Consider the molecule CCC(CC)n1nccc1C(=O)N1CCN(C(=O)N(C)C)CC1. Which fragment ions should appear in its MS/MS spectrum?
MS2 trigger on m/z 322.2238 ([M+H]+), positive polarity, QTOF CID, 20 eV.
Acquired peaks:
72.0451 2 C3H6NO+
95.0248 7 C4H3N2O+
113.0718 9 C5H9N2O+
207.0884 68 C9H11N4O2+
252.1462 100 C11H18N5O2+
322.2239 13 C16H28N5O2+
